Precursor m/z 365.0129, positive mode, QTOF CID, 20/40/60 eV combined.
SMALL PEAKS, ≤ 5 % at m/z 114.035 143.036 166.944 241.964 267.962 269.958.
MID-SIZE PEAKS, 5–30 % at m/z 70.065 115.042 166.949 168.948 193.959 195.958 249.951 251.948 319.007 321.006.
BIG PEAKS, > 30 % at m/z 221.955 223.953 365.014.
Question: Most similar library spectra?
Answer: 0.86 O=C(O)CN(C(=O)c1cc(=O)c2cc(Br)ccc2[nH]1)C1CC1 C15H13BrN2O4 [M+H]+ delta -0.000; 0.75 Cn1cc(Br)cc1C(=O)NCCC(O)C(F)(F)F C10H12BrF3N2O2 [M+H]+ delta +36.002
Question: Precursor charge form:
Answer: [M+H]+
Question: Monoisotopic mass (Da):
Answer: 364.0059
Question: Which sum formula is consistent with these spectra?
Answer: C15H13BrN2O4
Question: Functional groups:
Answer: carboxylic acid; amide; benzene ring; pyridine; pyrrolidine; aryl bromide
Question: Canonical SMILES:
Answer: O=C(O)C1CCCN1C(=O)c1cc(=O)c2cc(Br)ccc2[nH]1
